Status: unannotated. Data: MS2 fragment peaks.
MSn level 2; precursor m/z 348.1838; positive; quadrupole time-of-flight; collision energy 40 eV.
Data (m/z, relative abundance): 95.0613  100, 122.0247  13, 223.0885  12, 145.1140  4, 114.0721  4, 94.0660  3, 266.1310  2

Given [M+H]+, one obtains M = 348.1838 - 1.0073 = 347.1765 Da.
40 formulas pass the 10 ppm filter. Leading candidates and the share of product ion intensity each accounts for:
C18H26N3O2P +0.7 ppm, 97%
C14H23F2N5O3 -1.1 ppm, 100%
C17H22FN5O2 +2.2 ppm, 100%
C15H27FN3O3P -2.5 ppm, 100%
C12H23ClFN9 +4.7 ppm, 100%
Fragment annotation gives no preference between C17H22FN5O2 and C14H23F2N5O3; C17H22FN5O2 is the formula (+2.2 ppm, RDBE 9).
Fragment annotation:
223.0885 C11H12FN2O2+, loss of C6H11N3
145.1140 C7H14FN2+, loss of C10H9N3O2
122.0247 C6H4NO2+, loss of C11H19FN4
114.0721 C6H9FN+, loss of C11H14N4O2
These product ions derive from CN(CC1CC(F)CN1Cc1nccn1C)C(=O)c1ccc(O)nc1, molecular formula C17H22FN5O2.
Can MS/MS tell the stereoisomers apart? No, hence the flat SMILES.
